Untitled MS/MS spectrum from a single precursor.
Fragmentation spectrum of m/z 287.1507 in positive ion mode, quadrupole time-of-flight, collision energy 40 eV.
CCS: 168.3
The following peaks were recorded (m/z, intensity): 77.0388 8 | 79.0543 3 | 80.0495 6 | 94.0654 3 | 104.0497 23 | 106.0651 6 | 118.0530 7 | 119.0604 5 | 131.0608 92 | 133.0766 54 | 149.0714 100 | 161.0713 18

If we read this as [M+H]+, the neutral should be 287.1507 - 1.0073 = 286.1434 Da.
Neutral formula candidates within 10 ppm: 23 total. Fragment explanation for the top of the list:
C15H18N4O2 +1.6 ppm, 100%
C12H19FN4O3 -2.4 ppm, 66%
C13H23N2O3P -4.2 ppm, 66%
C10H19ClN8 +4.6 ppm, 66%
C8H15FN10O +7.0 ppm, 100%
Equal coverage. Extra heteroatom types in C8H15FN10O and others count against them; C15H18N4O2 stands (+1.6 ppm, RDBE 9).
Identify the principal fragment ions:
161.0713 C9H9N2O+, loss of C6H10N2O
149.0714 C8H9N2O+, loss of C7H10N2O
133.0766 C8H9N2+, loss of C7H10N2O2
131.0608 C8H7N2+, loss of C7H12N2O2
118.0530 C7H6N2+, loss of C8H13N2O2
106.0651 C7H8N+, loss of C8H11N3O2
104.0497 C7H6N+, loss of C8H13N3O2
Here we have 1-[(5-tert-butyl-1,2,4-oxadiazol-3-yl)methyl]-4,6-dimethyl-2-oxo-1,2-dihydropyridine-3-carbonitrile, C15H18N4O2, whose SMILES is Cc1cc(C)n(Cc2noc(C(C)(C)C)n2)c(=O)c1C#N.
